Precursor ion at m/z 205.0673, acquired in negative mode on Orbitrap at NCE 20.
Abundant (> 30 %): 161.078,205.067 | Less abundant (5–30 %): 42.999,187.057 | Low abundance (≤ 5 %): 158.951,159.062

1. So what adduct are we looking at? [M-H]-
2. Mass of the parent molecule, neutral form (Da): 206.0750
3. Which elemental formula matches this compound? C10H11BO4
4. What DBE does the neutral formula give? 6
5. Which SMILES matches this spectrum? O=C(O)CCc1cccc2c1B(O)OC2
